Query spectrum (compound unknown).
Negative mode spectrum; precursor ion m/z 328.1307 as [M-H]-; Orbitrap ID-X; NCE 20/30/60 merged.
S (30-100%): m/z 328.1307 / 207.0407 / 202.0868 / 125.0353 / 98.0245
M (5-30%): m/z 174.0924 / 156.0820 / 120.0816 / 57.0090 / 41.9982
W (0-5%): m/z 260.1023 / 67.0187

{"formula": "C17H19N3O4", "smiles": "Cc1ccc(NC(=O)CCC(=O)NNC(=O)c2ccco2)c(C)c1"}
